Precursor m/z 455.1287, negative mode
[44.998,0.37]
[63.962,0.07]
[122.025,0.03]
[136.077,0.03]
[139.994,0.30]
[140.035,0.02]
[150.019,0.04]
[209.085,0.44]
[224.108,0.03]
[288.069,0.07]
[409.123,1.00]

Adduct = [M+HCOO]-
Neutral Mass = 410.1300
Candidate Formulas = C22H22N2O4S (+1.1 ppm), C19H20F6O3 (-2.8 ppm), C18H21F2N4O3P (-3.5 ppm), C19H21ClF2N4O2 (-3.9 ppm); 100 CHNOPSFCl formulas within 5 ppm
Formula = C22H22N2O4S
Precursor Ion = C23H23N2O6S-
Fragments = 409.123 C22H21N2O4S-, 139.994 C6H4O2S-, 63.962 O2S-
Groups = amide, methoxy, aniline nitrogen, sulfonamide, benzene ring
Smiles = c1(OC)ccccc1N(C)S(=O)(=O)c1ccc(C(=O)NCc2ccccc2)cc1
Instrument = Orbitrap ID-X
Collision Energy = stepped or merged NCE 15/20/60
